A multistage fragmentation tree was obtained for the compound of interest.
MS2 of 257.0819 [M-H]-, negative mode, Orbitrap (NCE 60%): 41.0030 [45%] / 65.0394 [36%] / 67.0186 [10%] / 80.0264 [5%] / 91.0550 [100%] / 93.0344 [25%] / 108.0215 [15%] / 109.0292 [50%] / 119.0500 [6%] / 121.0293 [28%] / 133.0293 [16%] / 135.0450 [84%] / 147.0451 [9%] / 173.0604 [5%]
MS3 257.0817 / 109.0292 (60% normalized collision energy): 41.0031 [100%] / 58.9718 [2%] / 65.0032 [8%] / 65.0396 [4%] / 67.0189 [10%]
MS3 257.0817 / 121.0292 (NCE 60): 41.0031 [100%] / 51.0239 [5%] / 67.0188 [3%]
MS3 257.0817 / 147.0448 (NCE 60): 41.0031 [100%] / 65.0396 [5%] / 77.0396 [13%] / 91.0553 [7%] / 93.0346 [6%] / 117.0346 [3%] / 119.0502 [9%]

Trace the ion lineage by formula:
C15H13O4-, minus C9H8O2 gives C6H5O2-
C15H13O4-, minus C8H8O2 gives C7H5O2-
C15H13O4-, minus C6H6O2 gives C9H7O2-
- Formula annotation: C15H14O4
- Translate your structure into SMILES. Oc1ccc(C2COc3cc(O)ccc3C2)c(O)c1
- Structure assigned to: Demethylvestitol, (R)-
